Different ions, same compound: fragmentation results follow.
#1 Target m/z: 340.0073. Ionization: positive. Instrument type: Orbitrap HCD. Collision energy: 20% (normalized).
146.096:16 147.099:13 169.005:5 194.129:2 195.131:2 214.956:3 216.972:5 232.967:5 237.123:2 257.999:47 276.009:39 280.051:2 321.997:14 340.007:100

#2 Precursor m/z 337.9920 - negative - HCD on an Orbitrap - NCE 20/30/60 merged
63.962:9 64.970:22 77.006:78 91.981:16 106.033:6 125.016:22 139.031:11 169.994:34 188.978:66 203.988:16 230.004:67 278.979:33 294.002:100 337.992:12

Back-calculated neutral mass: 339.0000 from 340.0073 as [M+H]+; 338.9993 from 337.9920 as [M-H]-.
{"formula": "C11H14ClNO5S2", "fragments": "from the [M+H]+ precursor, 321.997 C11H13ClNO4S2+, 276.009 C10H11ClNO4S+, 257.999 C10H9ClNO3S+, 216.972 C8H6ClO3S+, 169.005 C8H6ClO2+", "smiles": "[O-][S+](C)CCNS(=O)(=O)c1cc(Cl)cc(C(=O)O)c1C"}
